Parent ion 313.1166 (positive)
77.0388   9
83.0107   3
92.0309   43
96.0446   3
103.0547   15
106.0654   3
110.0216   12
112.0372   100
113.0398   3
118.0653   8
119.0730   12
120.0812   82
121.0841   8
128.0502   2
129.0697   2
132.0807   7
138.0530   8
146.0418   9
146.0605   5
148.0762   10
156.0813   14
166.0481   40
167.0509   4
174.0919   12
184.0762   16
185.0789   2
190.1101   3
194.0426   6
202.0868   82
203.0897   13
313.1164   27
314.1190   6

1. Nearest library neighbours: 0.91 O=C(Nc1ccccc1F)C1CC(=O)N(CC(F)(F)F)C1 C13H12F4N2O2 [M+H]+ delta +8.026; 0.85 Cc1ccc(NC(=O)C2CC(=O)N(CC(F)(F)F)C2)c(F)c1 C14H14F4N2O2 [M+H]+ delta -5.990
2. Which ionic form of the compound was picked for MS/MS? [M+H-CH3OH]+
3. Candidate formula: C16H19F3N2O3
4. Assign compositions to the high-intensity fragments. 202.0868 C12H12NO2+; 184.0762 C12H10NO+; 166.0481 C6H7F3NO+; 156.0813 C11H10N+; 120.0812 C8H10N+; 112.0372 C3H5F3N+; 103.0547 C8H7+; 92.0309 C3H4F2N+
5. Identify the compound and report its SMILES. COC(C)c1cccc(NC(=O)C2CC(=O)N(CC(F)(F)F)C2)c1
6. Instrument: Bruker timsTOF Pro 2
7. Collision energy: stepped 20/40/60 eV
8. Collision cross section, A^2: 168.7
